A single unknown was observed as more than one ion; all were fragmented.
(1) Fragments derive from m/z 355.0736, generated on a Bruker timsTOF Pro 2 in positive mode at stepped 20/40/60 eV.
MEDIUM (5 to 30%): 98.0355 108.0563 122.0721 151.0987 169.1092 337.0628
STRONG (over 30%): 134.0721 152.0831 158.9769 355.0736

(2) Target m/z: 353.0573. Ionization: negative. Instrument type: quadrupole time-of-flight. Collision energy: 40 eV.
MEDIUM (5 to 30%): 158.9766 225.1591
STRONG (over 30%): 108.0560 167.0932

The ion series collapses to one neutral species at 354.0663 from 355.0736 as [M+H]+, 354.0646 from 353.0573 as [M-H]-.
Formula	C15H16Cl2N4O2
Fragments	from the [M+H]+ precursor, 337.0628 C15H15Cl2N4O+, 169.1092 C7H13N4O+, 158.9769 C7H5Cl2+, 134.0721 C7H8N3+, 108.0563 C5H6N3+
Smiles	O=C(Cc1cccc(Cl)c1Cl)NCC1CCC(c2ncn[nH]2)O1
